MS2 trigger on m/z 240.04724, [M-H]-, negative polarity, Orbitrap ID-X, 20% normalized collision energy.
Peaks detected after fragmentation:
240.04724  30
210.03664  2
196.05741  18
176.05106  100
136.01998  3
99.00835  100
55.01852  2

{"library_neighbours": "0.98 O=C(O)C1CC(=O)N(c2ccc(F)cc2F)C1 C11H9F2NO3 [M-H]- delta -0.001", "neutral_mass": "241.0550", "candidate_formulas": "C8H14Cl2FN3 (-1.5 ppm), C11H9F2NO3 (-2.2 ppm), C8H16ClNO3S (+2.4 ppm), C6H15N3O3S2 (-4.0 ppm); 10 CHNOPSFCl formulas within 5 ppm", "formula": "C11H9F2NO3", "neutral_losses": "CO2 (carbon dioxide) to 196.05741", "smiles": "O=C(O)C1CC(=O)N(c2c(F)cccc2F)C1"}
